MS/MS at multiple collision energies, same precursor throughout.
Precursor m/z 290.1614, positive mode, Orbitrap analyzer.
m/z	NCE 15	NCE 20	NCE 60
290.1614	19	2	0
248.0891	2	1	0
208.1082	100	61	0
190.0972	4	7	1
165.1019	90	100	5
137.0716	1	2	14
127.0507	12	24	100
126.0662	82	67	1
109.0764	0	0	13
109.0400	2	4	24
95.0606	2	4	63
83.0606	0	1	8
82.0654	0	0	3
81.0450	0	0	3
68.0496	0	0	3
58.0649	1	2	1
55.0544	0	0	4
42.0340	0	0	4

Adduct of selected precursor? [M+H]+. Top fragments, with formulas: 208.1082 C10H14N3O2+, 165.1019 C9H13N2O+, 137.0716 C7H9N2O+, 126.0662 C5H8N3O+, 109.0764 C6H9N2+, 109.0400 C5H5N2O+, 95.0606 C5H7N2+. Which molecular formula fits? C14H19N5O2. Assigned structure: Cn1cnc(C(=O)NCC2(c3cnn(C)c3)CCCO2)c1.
